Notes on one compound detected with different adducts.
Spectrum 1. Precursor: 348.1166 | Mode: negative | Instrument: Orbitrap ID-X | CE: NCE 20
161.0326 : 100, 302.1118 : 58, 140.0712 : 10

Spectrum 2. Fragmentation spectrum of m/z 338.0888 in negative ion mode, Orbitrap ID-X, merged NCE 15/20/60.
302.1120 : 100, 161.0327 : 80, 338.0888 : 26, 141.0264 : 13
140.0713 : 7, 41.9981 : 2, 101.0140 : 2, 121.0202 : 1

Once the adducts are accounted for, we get 303.1184 from 348.1166 as [M+HCOO]-, 303.1194 from 338.0888 as [M+Cl]-.
{"formula": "C13H16F3N3O2", "fragments": "from the [M+Cl]- precursor, 302.1120 C13H15F3N3O2-, 161.0327 C6H4F3N2-, 141.0264 C6H3F2N2-, 140.0713 C7H10NO2-", "smiles": "O=C(Nc1ccc(C(F)(F)F)nc1)NC1(CO)CCCC1"}
